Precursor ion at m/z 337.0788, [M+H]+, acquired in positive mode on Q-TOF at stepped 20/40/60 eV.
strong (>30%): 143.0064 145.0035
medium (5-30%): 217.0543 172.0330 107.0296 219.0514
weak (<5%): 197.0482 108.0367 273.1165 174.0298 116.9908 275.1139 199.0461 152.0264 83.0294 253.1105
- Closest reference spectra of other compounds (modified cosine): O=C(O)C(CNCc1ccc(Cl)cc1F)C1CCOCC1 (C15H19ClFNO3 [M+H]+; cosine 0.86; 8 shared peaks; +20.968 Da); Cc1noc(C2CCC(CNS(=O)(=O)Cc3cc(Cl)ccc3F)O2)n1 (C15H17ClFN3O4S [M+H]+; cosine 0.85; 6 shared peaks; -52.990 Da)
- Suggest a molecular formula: C13H18ClFN2O3S
- What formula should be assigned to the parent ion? C13H19ClFN2O3S+
- Peak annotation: 143.0064 C7H5ClF+; 108.0367 C7H5F+; 107.0296 C7H4F+
- Structure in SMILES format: CC(C)(C)NC(=O)CNS(=O)(=O)Cc1ccc(F)c(Cl)c1
